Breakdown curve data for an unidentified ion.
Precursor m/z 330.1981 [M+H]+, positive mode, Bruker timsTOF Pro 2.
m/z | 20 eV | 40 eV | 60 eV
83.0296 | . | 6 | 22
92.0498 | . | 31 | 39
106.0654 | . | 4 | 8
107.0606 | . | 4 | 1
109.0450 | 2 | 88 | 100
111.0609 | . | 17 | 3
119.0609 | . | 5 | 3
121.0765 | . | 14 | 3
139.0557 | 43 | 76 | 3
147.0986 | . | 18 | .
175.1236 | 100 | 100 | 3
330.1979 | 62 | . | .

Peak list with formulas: 139.0557 C8H8FO+, 121.0765 C7H9N2+, 111.0609 C7H8F+, 109.0450 C7H6F+, 92.0498 C6H6N+, 83.0296 C5H4F+. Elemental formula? C19H24FN3O. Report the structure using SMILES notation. COc1ccc(F)cc1CNC1CCN(Cc2ccncc2)CC1. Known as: N-[(5-fluoro-2-methoxyphenyl)methyl]-1-[(pyridin-4-yl)methyl]piperidin-4-amine.
